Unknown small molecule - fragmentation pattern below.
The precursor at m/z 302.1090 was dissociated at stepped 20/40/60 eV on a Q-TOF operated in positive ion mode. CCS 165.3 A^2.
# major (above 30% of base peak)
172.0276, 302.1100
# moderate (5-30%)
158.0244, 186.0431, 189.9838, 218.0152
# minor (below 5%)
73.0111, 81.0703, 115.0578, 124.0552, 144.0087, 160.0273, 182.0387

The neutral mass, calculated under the [M+H]+ assumption, is 302.1090 - 1.0073 = 301.1017 Da.
Within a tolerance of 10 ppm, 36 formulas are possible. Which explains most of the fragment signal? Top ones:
C10H23NO5S2 -0.1 ppm, 86%
C13H20ClN3OS +0.5 ppm, 99%
C12H20N3O2PS +1.1 ppm, 89%
C11H16FN5O2S +2.8 ppm, 89%
Going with C13H20ClN3OS here - most fragments fit it, +0.5 ppm off, RDBE 5.
Annotated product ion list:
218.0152 C7H9ClN3OS+, loss of C6H12
186.0431 C7H9ClN3O+, loss of C6H12S
172.0276 C6H7ClN3O+, loss of C7H14S
160.0273 C5H7ClN3O+, loss of C8H14S
144.0087 C5H5ClN2O+, loss of C8H16NS
The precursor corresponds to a C13H20ClN3OS species with structure c1(Cl)c(N2CCSC(CC)(CC)C2)cnn(C)c1=O.
